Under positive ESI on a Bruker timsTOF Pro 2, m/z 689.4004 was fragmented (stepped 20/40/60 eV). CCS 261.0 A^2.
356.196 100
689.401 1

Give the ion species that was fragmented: [2M+Na]+
Based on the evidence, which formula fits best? C18H27N3O3
